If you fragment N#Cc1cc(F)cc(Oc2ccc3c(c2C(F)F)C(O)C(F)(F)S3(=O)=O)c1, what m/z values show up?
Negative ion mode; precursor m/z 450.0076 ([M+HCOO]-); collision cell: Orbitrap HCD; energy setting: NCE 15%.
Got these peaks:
383.994 (100), 354.003 (81), 404.000 (28), 333.996 (2)
